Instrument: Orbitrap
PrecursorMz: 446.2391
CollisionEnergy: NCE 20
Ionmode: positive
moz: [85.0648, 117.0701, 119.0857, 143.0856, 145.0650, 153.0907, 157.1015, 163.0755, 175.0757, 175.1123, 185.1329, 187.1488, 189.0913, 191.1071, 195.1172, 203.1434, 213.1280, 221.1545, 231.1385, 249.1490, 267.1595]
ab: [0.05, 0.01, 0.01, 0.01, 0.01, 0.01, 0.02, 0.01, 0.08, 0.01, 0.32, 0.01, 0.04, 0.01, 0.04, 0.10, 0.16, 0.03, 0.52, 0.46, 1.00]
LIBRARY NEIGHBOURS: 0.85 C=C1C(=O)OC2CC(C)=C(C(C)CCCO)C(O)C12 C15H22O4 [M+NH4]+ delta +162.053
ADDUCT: [M+NH4]+
NEUTRAL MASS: 428.2046
FORMULA: C21H32O9
FRAGMENTS: 267.1595 C15H23O4+; 249.1490 C15H21O3+; 231.1385 C15H19O2+; 213.1280 C15H17O+; 185.1329 C14H17+
CLASS: Lipids and lipid-like molecules > Prenol lipids > Terpene lactones
SMILES: C=C1C(=O)OC2CC(C)=C(C(C)CCCOC3OC(CO)C(O)C(O)C3O)C(O)C12
